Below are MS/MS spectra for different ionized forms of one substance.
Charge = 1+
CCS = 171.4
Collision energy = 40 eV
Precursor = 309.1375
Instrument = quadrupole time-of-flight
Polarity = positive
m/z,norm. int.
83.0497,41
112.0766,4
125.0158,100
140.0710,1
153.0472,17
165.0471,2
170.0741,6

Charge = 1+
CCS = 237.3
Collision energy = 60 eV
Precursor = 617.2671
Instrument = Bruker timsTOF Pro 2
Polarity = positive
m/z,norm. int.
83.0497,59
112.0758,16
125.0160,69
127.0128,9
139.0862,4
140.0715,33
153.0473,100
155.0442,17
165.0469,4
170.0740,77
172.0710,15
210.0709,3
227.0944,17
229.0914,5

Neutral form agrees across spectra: 308.1302 from 309.1375 as [M+H]+; 308.1299 from 617.2671 as [2M+H]+.
{"formula": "C16H21ClN2O2", "fragments": "from the [M+H]+ precursor, 170.0741 C9H13ClN+, 153.0472 C9H10Cl+, 125.0158 C7H6Cl+, 112.0766 C6H10NO+, 83.0497 C5H7O+", "smiles": "CC(Cc1ccccc1Cl)NC(=O)CNC(=O)C1CC1C"}
